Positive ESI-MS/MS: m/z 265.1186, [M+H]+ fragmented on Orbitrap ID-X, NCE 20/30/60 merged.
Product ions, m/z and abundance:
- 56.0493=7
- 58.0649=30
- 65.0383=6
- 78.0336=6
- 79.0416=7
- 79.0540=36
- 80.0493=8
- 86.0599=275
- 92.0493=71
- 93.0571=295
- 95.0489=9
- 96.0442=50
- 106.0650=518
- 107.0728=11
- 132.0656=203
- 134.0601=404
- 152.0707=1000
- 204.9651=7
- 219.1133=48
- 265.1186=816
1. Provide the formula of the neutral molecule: C13H16N2O4
2. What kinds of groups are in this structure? carboxylic acid; amide; pyridine; morpholine
3. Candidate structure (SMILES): N1(C(=O)CCc2cccnc2)CCOCC1C(=O)O
